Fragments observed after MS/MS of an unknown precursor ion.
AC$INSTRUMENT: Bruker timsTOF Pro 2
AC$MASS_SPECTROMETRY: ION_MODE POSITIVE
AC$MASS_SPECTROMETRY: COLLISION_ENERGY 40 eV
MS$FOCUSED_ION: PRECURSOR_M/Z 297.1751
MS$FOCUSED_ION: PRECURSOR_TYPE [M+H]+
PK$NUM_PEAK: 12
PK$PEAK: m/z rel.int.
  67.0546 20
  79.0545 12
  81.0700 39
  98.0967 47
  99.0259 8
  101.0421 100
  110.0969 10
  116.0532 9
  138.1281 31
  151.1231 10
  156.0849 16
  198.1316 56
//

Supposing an [M+H]+ ion, M works out to 297.1751 - 1.0073 = 296.1678 Da.
Within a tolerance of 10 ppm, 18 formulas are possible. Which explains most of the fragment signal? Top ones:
C11H25FN4O2S -1.4 ppm, 94%
C14H24N4OS +2.5 ppm, 100%
C12H29N2O2PS -3.1 ppm, 94%
C14H24N4OS (+2.5 ppm, RDBE 5) gives the best fit to the product ions.
Observed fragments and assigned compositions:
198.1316 C11H20NS+, loss of C3H5N3O
156.0849 C8H14NS+, loss of C6H11N3O
138.1281 C9H16N+, loss of C5H9N3OS
110.0969 C7H12N+, loss of C7H13N3OS
101.0421 C5H9S+, loss of C9H16N4O
98.0967 C6H12N+, loss of C8H13N3OS
81.0700 C6H9+, loss of C8H16N4OS
79.0545 C6H7+, loss of C8H18N4OS
67.0546 C5H7+, loss of C9H18N4OS
Fragment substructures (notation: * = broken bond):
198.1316 *C1CCCCC1NC1CCSCC1
156.0849 *CCC(*)NC1CCSCC1
101.0421 *C1CCSCC1
98.0967 *NC1CCCCC1*
Assigned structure OCc1cn(C2CCCCC2NC2CCSCC2)nn1; molecular formula C14H24N4OS.
